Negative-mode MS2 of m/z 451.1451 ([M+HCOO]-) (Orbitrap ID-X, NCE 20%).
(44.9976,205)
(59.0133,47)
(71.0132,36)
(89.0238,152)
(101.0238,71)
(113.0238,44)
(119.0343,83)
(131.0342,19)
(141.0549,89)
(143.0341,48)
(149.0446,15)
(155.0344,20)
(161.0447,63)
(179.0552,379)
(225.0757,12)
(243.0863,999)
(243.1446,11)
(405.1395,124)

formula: C17H26O11
fragments: 405.1395 C17H25O11-, 243.0863 C11H15O6-, 179.0552 C6H11O6-, 89.0238 C3H5O3-, 44.9976 CHO2-
neutral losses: CH2O2 (formic acid from the adduct) to 405.1395
smiles: COC(=O)C1=COC(OC2OC(CO)C(O)C(O)C2O)C2C(C)OC(O)CC12
name: Morroniside
reported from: Lonicera tatarica, Lonicera japonica, among others
